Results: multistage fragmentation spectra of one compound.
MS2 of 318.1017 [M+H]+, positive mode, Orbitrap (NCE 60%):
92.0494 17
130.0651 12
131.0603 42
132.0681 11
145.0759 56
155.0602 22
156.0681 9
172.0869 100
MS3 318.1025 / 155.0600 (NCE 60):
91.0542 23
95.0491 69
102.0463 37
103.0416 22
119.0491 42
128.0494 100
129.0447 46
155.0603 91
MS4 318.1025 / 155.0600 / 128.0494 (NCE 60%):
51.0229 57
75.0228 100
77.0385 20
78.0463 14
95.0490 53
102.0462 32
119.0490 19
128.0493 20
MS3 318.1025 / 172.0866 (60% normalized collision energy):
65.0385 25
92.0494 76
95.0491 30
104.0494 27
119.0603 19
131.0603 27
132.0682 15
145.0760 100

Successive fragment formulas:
C14H16N5O2S+, minus C4H6N2O2S gives C10H10N3+
Formula: C14H15N5O2S
Smiles: Cc1cc(NS(=O)(=O)c2cnn(C)c2)n(-c2ccccc2)n1
